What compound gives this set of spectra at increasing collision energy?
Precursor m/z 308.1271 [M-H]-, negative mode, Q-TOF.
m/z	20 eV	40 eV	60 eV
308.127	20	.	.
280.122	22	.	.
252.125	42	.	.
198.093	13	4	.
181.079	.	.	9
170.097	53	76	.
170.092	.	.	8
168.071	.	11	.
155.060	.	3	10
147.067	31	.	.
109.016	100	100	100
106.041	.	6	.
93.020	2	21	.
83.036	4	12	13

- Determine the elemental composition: C15H15N7O
- Structure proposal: O=C(Nc1nnc[nH]1)c1nnn(-c2ccc(C)cc2)c1C1CC1
